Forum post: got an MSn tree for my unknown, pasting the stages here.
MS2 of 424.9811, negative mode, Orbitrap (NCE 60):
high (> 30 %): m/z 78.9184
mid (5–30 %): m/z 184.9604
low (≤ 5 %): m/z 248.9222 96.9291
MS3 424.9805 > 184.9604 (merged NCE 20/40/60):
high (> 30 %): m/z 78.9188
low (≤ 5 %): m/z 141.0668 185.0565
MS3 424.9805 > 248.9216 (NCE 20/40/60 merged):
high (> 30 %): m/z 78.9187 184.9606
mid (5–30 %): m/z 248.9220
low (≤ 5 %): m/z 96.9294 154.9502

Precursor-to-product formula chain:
C16H14BrN2O5S- -(C9H8N2O4S)-> C7H6BrO-
C16H14BrN2O5S- -(C9H8N2O2)-> C7H6BrO3S-
Anyone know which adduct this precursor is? [M-H]-. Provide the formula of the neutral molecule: C16H15BrN2O5S. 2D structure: COc1cc2onc(C)c2cc1NS(=O)(=O)c1cc(Br)ccc1OC.
